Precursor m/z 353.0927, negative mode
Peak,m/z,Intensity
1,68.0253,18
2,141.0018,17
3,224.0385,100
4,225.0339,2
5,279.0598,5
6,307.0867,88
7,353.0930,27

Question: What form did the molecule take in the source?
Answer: [M+HCOO]-
Question: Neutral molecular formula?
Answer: C13H16N4O3S
Question: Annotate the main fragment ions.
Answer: 307.0867 C13H15N4O3S-; 224.0385 C10H10NO3S-; 68.0253 C2H2N3-
Question: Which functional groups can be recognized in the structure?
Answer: alcohol; sulfonamide; benzene ring; pyrrolidine
Question: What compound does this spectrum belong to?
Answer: 1-(benzenesulfonyl)-3-[(1H-1,2,3-triazol-1-yl)methyl]pyrrolidin-3-ol
Question: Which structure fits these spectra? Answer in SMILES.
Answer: O=S(=O)(c1ccccc1)N1CCC(O)(Cn2ccnn2)C1
Question: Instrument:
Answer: Bruker timsTOF Pro 2
Question: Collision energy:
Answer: 20 eV
Question: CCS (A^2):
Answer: 172.8
